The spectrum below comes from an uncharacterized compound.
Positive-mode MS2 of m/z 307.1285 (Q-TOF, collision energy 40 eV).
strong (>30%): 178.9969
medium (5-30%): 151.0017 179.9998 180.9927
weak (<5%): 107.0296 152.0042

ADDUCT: [M+H]+
FORMULA: C16H19FN2OS
SMILES: c1c(F)ccc2cc(C(=O)N3CCC(CCN)CC3)sc12
